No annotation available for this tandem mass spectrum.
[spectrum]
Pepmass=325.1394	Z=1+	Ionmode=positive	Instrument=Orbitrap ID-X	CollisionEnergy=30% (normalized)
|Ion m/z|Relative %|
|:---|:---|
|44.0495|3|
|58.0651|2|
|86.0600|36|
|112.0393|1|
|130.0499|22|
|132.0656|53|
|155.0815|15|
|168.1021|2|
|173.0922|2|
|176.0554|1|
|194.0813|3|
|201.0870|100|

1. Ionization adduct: [M+H]+
2. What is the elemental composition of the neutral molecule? C15H20N2O6
3. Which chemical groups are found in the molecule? carboxylic acid; methoxy; urea; benzene ring; morpholine
4. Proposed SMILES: COc1ccc(OCCNC(=O)N2CCOC(C(=O)O)C2)cc1
